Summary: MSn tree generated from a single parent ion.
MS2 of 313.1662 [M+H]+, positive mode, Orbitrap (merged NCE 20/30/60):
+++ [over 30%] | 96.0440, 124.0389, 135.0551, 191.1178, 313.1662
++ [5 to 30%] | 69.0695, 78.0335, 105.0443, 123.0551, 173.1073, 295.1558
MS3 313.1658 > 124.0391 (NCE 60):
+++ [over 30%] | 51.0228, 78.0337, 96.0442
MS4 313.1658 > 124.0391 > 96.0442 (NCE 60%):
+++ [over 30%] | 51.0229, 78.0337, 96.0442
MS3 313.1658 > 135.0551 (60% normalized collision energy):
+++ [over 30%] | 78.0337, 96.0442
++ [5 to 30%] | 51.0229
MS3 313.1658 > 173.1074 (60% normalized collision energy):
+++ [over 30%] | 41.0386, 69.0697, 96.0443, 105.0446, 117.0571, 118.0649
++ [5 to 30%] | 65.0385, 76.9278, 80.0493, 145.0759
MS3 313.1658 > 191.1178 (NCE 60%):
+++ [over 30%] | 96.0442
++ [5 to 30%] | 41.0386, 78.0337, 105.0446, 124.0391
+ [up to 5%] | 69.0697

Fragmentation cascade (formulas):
C17H21N4O2+ -(C10H14N2O)-> C7H7N2O+
C17H21N4O2+ -(C6H8N2O2)-> C11H13N2+
C17H21N4O2+ -(C6H6N2O)-> C11H15N2O+
- Deduce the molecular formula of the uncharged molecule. C17H20N4O2
- Structural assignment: c1(C(=O)NCCCCCNC(=O)c2ccccn2)ccccn1
